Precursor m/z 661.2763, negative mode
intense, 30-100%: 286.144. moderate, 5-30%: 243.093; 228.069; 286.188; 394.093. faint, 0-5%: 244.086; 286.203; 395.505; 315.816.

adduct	[2M-H]-
neutral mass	331.1420
formula	C18H21NO5
fragments	286.144 C17H20NO3-
smiles	CN(C(=O)c1c(C)coc1CC(=O)O)c1ccc(OC(C)C)cc1
instrument	Bruker timsTOF Pro 2
collision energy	stepped 20/40/60 eV
ccs	248.5
